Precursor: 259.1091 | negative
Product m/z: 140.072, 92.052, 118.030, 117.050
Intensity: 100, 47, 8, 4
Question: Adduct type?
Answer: [M-H]-
Question: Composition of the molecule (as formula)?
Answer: C14H16N2O3
Question: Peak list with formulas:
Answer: 140.072 C7H10NO2-, 118.030 C7H4NO-, 92.052 C6H6N-
Question: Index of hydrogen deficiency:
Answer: 8
Question: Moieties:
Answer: carboxylic acid, amide, pyridine
Question: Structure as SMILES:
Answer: O=C(Cc1cccnc1)NC1CC(C(=O)O)C2CC12
Question: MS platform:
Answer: Bruker timsTOF Pro 2
Question: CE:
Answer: 60 eV
Question: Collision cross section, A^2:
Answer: 160.7
